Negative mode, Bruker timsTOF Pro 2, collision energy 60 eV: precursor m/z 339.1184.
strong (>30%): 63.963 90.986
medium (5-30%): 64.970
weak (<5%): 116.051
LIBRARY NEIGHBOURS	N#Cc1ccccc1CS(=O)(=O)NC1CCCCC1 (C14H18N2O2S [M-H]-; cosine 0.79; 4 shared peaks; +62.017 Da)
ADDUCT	[M-H]-
FORMULA	C16H21FN2O3S
PRECURSOR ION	C16H20FN2O3S-
GROUPS	sulfone, urea, benzene ring, aryl fluoride
SMILES	O=C(NCc1ccc(C2CC2)cc1F)N1CCCS(=O)(=O)CC1
